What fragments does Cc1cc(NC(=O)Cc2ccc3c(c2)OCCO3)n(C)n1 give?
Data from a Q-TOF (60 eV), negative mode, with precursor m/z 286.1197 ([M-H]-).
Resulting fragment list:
-----
productMz = 93.035; h = 95
productMz = 95.049; h = 5
productMz = 121.030; h = 100
-----
